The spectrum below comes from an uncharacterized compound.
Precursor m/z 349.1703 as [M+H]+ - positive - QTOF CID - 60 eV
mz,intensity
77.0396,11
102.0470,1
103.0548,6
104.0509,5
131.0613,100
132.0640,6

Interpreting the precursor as [M+H]+ gives M = 349.1703 - 1.0073, i.e. 348.1630 Da.
Candidate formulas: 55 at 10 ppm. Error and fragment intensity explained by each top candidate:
C14H25FN4O3S -0.3 ppm, 100%
C12H19F3N8O -1.1 ppm, 100%
C17H24N4O2S +2.9 ppm, 100%
C9H20F4N8O2 -4.3 ppm, 100%
C14H22F2N4O4 +6.1 ppm, 100%
In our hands C17H24N4O2S and C12H19F3N8O covered the product ions equally; we went with C17H24N4O2S (+2.9 ppm, RDBE 8).
Identify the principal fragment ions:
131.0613 C8H7N2+, loss of C9H18N2O2S
77.0396 C6H5+, loss of C11H20N4O2S; phenyl
Confirmed: O=S1(=O)CCN(C2CCN(Cc3ccc4cn[nH]c4c3)CC2)CC1 (C17H24N4O2S).
